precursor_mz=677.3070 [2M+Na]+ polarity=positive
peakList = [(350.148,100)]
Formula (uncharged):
C18H21N3O3
Which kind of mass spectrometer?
Bruker timsTOF Pro 2
Which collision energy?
40 eV
CCS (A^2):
264.1
